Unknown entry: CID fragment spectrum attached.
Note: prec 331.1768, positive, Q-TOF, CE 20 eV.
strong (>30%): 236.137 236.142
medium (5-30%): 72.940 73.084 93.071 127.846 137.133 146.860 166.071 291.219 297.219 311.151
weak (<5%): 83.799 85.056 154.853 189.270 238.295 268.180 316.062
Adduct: [M+H]+
Precursor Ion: C17H23N4O3+
Formula: C17H22N4O3
Name: 3-{[(2S,4R)-1-(3-ethyl-1H-pyrazole-5-carbonyl)-4-methoxypyrrolidin-2-yl]methoxy}pyridine
Smiles: CCc1cc(C(=O)N2CC(OC)CC2COc2cccnc2)[nH]n1
